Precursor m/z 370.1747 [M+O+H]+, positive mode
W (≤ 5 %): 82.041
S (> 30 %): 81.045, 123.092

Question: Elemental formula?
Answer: C18H22F3N3O
Question: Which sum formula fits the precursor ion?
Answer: C18H23F3N3O2+
Question: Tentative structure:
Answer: CC(C)n1ccc(CN2CC(O)CC2c2ccccc2C(F)(F)F)n1
Question: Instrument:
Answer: Bruker timsTOF Pro 2
Question: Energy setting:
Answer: 40 eV
Question: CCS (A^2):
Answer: 180.5
